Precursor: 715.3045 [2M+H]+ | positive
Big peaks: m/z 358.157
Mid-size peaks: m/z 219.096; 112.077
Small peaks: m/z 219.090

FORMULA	C19H20FN3O3
PRECURSOR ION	C38H41F2N6O6+
GROUPS	amide; lactam; benzene ring; pyridine; aryl fluoride
SMILES	O=C1CCCCC(C(=O)NCc2ccnc(Oc3ccc(F)cc3)c2)N1
NAME	N-{[2-(4-fluorophenoxy)pyridin-4-yl]methyl}-7-oxoazepane-2-carboxamide
INSTRUMENT	Bruker timsTOF Pro 2
COLLISION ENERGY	stepped 20/40/60 eV
CCS	252.9
